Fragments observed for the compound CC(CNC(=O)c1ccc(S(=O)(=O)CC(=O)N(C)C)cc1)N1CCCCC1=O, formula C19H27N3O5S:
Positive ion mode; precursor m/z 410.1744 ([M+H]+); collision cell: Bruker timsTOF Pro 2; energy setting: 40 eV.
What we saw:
over 30%: [139.123 [C8H15N2+] / 140.108 [C8H14NO+]]
5 to 30%: [254.049 [C11H12NO4S+] / 311.107 [C14H19N2O4S+]]
up to 5%: [112.112 [C7H14N+] / 266.048 [C12H12NO4S+] / 392.164 [C19H26N3O4S+]]
